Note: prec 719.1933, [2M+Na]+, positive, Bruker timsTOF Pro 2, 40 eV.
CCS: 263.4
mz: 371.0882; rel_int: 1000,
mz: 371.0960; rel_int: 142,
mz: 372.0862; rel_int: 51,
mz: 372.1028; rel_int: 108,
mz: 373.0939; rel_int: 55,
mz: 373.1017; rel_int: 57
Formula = C14H16N6O3S
